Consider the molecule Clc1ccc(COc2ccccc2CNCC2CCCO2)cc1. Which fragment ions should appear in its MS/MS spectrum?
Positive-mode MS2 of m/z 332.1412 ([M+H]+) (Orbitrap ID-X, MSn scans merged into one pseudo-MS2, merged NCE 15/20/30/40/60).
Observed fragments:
63.0228:7[C5H3+] 72.9838:4 89.0385:15[C7H5+] 90.0463:7[C7H6+] 91.0540:2[C7H7+] 98.9995:8 102.0912:3[C5H12NO+] 125.0150:100[C7H6Cl+] 165.0699:5[C13H9+] 195.0804:2[C14H11O+] 196.0882:2 231.0573:39[C14H12ClO+] 332.1410:35[C19H23ClNO2+]
